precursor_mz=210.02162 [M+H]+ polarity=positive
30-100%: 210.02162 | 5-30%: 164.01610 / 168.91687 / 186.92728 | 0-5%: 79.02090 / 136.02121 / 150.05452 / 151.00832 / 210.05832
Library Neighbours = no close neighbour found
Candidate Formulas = C7H9F2NS2 (-0.5 ppm), C9H7NO3S (-1.5 ppm), C7HF2N5O (-2.7 ppm); 4 CHNOPSFCl formulas within 5 ppm
Formula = C9H7NO3S
Instrument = Orbitrap ID-X
Collision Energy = 20% (normalized)
